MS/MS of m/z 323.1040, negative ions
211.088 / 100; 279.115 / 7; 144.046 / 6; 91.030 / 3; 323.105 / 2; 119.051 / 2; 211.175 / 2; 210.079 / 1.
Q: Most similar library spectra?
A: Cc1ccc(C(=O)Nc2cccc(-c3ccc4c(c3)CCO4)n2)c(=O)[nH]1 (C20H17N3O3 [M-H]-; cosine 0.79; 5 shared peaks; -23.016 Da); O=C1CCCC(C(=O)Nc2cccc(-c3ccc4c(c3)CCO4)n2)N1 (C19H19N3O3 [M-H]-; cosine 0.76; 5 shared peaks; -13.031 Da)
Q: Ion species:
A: [M-H]-
Q: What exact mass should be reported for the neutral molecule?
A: 324.1110
Q: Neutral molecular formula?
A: C18H16N2O4
Q: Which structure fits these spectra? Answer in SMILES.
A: O=C(O)C1(C(=O)Nc2cccc(-c3ccc4c(c3)CCO4)n2)CC1
Q: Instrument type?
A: Bruker timsTOF Pro 2
Q: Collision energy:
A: stepped 20/40/60 eV
Q: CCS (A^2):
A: 186.9
